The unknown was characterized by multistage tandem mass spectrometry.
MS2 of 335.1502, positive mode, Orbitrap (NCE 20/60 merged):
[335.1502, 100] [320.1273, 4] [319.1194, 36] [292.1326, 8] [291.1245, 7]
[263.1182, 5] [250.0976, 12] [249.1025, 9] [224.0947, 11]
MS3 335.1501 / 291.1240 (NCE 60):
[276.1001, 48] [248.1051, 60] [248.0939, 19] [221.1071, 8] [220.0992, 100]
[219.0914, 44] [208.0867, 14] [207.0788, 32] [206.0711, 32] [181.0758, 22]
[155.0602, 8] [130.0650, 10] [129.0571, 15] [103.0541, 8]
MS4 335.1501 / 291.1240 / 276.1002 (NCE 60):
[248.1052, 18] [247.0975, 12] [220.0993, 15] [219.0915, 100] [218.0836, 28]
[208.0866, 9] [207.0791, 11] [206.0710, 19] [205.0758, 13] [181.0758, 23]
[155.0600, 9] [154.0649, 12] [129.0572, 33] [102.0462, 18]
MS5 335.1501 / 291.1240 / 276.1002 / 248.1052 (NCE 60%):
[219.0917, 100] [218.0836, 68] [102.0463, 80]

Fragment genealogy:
C19H19N4O2+, minus C2H4O gives C17H15N4O+, minus CH3 gives C16H12N4O+, minus CO gives C15H12N4+
{"adduct": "[M+H]+", "formula": "C19H18N4O2", "smiles": "COc1ccc(-c2nc3ccc(C4=NNC(=O)CC4C)cc3[nH]2)cc1", "name": "pimobendan"}
